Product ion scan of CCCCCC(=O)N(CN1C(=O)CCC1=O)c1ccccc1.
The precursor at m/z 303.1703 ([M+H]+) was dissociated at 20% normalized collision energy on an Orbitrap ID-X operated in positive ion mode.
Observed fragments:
DOMINANT (above 30% of base peak) at m/z 106.065 [C7H8N+].
INTERMEDIATE (5-30%) at m/z 99.080 [C6H11O+] 71.085 [C5H11+].
